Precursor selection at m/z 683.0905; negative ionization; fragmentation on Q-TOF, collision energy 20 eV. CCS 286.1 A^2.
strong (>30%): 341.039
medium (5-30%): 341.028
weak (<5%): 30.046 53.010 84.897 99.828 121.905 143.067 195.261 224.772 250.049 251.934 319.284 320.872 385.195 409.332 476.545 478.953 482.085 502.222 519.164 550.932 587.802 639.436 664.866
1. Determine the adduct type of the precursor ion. [2M-H]-
2. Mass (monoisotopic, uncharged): 342.0486
3. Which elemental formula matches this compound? C14H12F2N2O4S
4. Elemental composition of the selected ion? C28H23F4N4O8S2-
5. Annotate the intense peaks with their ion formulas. 143.067 C8H9F2-
6. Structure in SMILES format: O=C(O)c1cc(S(=O)(=O)N2Cc3ccccc3C(F)(F)C2)c[nH]1
